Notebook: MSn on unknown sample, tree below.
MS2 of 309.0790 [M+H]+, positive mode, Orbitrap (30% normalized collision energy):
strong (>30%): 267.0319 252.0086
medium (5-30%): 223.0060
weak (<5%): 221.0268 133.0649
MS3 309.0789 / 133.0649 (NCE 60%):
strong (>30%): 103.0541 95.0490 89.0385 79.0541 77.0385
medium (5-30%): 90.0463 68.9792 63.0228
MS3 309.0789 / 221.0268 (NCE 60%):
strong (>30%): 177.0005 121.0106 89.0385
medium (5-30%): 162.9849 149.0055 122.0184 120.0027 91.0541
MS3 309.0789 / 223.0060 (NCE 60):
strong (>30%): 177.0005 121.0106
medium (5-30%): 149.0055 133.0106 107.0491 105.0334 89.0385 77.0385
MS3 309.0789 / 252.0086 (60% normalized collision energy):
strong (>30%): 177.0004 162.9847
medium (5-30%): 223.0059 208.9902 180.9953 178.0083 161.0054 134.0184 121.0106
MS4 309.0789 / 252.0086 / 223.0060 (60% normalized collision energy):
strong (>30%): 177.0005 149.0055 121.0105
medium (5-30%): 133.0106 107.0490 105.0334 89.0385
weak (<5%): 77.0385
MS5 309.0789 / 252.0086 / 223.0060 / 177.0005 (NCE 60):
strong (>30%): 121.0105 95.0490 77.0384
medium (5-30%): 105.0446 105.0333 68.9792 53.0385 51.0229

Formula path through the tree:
C15H17O5S+, minus C4H8O2 gives C11H9O3S+
C15H17O5S+, minus C5H10O gives C10H7O4S+
C15H17O5S+, minus C4H9 gives C11H8O5S+, minus CHO gives C10H7O4S+, minus CH2O2 gives C9H5O2S+
formula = C15H16O5S
class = Organoheterocyclic compounds / Isothiochromenes
smiles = COc1ccc2cc(C(=O)OC(C)C)sc(=O)c2c1OC
